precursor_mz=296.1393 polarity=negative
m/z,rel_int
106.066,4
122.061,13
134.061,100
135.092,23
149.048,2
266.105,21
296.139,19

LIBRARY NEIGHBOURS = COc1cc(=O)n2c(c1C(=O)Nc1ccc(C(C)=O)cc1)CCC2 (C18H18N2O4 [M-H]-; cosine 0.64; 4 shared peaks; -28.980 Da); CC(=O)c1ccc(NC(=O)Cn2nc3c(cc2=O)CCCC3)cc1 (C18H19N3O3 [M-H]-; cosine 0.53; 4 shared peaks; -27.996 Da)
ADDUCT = [M-H]-
FORMULA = C17H19N3O2
FRAGMENTS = 266.105 C16H14N2O2-, 135.092 C8H11N2-, 134.061 C8H8NO-
SMILES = CNCc1ccc(NC(=O)c2c[nH]c3c2C(=O)CCC3)cc1
INSTRUMENT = Orbitrap ID-X
COLLISION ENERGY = NCE 45
